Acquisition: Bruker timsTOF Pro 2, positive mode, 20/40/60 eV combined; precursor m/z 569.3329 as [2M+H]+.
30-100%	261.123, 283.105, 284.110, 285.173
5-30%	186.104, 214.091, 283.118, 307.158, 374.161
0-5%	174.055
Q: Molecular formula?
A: C16H20N4O
Q: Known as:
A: 5-[4-(pyrrolidine-1-carbonyl)piperidin-1-yl]pyridine-2-carbonitrile
Q: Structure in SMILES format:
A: N#Cc1ccc(N2CCC(C(=O)N3CCCC3)CC2)cn1
